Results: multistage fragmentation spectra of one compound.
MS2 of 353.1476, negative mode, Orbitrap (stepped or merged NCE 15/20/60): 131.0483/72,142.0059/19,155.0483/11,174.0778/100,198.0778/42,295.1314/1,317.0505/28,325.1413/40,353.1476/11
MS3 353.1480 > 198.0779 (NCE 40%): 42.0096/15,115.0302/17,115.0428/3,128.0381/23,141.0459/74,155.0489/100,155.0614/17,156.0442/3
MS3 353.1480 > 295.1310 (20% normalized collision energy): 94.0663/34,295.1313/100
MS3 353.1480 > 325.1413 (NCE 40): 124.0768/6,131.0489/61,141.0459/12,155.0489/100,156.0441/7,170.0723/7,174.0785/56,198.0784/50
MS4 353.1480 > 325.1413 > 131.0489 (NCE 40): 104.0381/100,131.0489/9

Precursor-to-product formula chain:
C16H17N8O2- -(CH2N2O)-> C15H15N6O-
C16H17N8O2- -(N2)-> C16H17N6O2- -(C9H12N3O2)-> C7H5N3-
Determine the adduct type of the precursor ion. [M-H]-. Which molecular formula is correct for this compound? C16H18N8O2. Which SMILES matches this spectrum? Cn1nnnc1-c1cccc(NC(=O)c2cn(CC3(C)COC3)nn2)c1.
